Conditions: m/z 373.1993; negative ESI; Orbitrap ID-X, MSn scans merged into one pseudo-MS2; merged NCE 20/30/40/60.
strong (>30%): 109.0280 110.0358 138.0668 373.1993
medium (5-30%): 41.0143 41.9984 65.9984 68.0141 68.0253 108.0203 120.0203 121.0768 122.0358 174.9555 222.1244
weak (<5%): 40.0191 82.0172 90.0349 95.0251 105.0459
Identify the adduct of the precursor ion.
[M-H]-
Neutral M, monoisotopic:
374.2066
Candidate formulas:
C18H26N6O3 (-0.2 ppm), C17H30F4O4 (-3.9 ppm), C15H33ClF2N4S (-4.5 ppm); 27 CHNOPSFCl formulas within 5 ppm
Elemental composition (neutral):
C18H26N6O3
Exercise: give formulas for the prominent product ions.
222.1244 C11H16N3O2-, 138.0668 C6H8N3O-, 121.0768 C7H9N2-, 110.0358 C4H4N3O-, 109.0280 C4H3N3O-
Structure, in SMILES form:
CCOc1cc(NCC2CC(=O)N(CCOC)C2c2cnn(C)c2)ncn1
